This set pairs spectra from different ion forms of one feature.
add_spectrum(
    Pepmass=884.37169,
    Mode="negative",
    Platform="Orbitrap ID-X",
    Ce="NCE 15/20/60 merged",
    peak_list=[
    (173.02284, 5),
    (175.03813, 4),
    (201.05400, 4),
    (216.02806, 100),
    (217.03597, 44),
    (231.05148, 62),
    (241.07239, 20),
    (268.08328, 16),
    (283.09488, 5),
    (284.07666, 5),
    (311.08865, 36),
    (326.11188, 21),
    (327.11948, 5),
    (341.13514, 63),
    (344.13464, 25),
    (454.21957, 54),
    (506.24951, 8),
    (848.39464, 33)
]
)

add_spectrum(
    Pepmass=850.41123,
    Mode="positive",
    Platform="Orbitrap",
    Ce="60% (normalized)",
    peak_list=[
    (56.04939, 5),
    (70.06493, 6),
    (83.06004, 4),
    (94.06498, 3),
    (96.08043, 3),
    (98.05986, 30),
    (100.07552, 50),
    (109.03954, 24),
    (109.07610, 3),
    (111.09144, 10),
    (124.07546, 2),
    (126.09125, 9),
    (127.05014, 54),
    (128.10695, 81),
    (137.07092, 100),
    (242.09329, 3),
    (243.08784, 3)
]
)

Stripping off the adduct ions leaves 849.4023 from 884.37169 as [M+Cl]-; 849.4040 from 850.41123 as [M+H]+.
formula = C42H51N13O7
fragments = from the [M+Cl]- precursor, 848.39464 C42H50N13O7-
name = diABZI STING agonist-1
smiles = CCn1nc(C)cc1C(=O)Nc1nc2cc(C(N)=O)cc(OC)c2n1CC=CCn1c(NC(=O)c2cc(C)nn2CC)nc2cc(C(N)=O)cc(OCCCN3CCOCC3)c21
